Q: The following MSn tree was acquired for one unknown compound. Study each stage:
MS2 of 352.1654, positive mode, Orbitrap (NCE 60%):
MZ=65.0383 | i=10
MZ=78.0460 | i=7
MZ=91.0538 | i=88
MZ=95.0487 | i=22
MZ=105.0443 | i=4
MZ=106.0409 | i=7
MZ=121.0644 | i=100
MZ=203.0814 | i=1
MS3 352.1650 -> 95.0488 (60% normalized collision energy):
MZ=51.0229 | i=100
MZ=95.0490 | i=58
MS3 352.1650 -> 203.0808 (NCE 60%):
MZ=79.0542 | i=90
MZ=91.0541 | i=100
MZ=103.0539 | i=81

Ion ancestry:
C20H22N3O3+ -(C14H15N3O2)-> C6H7O+
C20H22N3O3+ -(C9H11NO)-> C11H11N2O2+
1. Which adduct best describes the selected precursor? [M+H]+
2. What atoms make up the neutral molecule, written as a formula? C20H21N3O3
3. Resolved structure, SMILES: c1(OC)cccc(CN(C)C(=O)c2cc(C3CC3)nc3onc(C)c23)c1
